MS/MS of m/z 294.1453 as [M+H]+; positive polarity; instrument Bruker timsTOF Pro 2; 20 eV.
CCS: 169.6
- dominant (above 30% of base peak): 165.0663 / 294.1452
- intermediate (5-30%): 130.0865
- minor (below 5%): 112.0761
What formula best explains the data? C14H19N3O4
Elucidated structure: O=C(O)C1(C)CCN(C(=O)Nc2ccc(OC)nc2C)C1
